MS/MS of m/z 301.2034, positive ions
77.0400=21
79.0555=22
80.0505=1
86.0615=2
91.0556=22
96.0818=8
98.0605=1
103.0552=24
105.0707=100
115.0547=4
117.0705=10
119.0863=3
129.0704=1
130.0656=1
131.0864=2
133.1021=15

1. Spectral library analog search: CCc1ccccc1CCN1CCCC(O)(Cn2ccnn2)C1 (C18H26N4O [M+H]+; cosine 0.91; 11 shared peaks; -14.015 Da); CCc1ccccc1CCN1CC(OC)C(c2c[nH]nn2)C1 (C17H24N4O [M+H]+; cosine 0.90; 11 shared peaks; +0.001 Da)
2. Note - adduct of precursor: [M+H]+
3. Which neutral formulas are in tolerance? C17H24N4O (+3.7 ppm), C11H26F2N4O3 (-3.9 ppm), C17H32S2 (+5.3 ppm), C12H24F4N4 (+8.0 ppm), C10H21FN10 (+8.8 ppm); 11 CHNOPSFCl formulas within 10 ppm
4. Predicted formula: C17H24N4O
5. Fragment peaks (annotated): 105.0707 C8H9+; 103.0552 C8H7+; 91.0556 C7H7+; 79.0555 C6H7+; 77.0400 C6H5+
6. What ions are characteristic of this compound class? 91.0556 = benzyl/tropylium; 77.0400 = phenyl
7. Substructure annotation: alcohol, tertiary amine, benzene ring, pyrrolidine
8. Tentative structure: C(C)c1ccc(CCN2CCC(O)(Cn3ccnn3)C2)cc1
9. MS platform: Bruker timsTOF Pro 2
10. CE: 60 eV
11. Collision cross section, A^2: 171.2
